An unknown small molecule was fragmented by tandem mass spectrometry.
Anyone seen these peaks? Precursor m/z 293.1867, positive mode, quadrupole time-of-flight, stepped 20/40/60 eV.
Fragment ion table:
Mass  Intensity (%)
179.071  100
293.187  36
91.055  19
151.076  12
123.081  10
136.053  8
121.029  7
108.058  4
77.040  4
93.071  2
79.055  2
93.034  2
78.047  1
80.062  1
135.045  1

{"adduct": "[M+H]+", "formula": "C16H24N2O3", "smiles": "CNCC1CCN(C(=O)c2cc(OC)c(C)c(OC)c2)C1", "name": "{[1-(3,5-dimethoxy-4-methylbenzoyl)pyrrolidin-3-yl]methyl}(methyl)amine"}
